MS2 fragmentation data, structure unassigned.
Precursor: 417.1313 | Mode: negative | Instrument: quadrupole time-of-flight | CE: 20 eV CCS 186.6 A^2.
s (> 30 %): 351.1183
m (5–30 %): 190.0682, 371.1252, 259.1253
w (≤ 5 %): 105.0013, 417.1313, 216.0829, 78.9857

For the [M+HCOO]- case the neutral comes to 417.1313 - 44.9982 = 372.1331 Da.
Formula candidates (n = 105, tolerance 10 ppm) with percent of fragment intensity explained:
C20H24N2OS2 +0.2 ppm, 100%
C16H21FN2O7 -0.5 ppm, 100%
C12H20N8O4S +0.7 ppm, 100%
C17H22F2N2O3S +3.2 ppm, 100%
The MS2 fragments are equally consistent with C17H22F2N2O3S and with C20H24N2OS2; C17H22F2N2O3S is the formula (+3.2 ppm, RDBE 7).
Assign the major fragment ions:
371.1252 C17H21F2N2O3S-, loss of formic acid from the adduct (CH2O2)
351.1183 C17H20FN2O3S-, loss of CH3FO2
259.1253 C15H16FN2O-, loss of C3H7FO4S
216.0829 C13H11FNO-, loss of C5H12FNO4S
105.0013 C3H5O2S-, loss of C15H18F2N2O3
Structure: O=C(NCCN1CCS(=O)(=O)CC1)C1(c2ccc(F)cc2F)CCC1 (C17H22F2N2O3S).
